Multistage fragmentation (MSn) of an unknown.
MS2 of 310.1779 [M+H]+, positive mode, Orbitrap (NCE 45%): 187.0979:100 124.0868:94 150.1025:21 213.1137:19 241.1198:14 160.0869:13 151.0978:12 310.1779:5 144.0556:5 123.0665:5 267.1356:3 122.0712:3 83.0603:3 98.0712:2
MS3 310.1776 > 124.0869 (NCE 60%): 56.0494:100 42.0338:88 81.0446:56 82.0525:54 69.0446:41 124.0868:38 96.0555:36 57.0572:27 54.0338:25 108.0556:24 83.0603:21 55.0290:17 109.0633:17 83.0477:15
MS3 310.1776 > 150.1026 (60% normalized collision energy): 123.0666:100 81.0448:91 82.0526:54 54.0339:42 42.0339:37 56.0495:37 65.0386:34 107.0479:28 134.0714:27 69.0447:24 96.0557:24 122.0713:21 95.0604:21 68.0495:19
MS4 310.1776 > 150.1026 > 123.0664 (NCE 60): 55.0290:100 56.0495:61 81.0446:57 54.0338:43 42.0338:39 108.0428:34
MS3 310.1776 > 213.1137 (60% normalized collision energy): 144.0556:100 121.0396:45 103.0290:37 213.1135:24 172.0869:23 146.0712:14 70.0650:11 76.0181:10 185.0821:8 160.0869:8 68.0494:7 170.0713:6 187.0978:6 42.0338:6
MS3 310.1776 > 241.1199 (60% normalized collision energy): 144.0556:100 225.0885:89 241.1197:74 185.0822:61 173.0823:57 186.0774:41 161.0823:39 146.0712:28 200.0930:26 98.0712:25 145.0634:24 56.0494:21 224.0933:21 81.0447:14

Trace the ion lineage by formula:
C16H20N7+ -(C10H10N4)-> C6H10N3+
C16H20N7+ -(C8H8N4)-> C8H12N3+
C16H20N7+ -(C4H7N3)-> C12H13N4+
formula	C16H19N7
smiles	Cc1nc(N2CCN(c3nccn3C)CC2)c2ccncc2n1
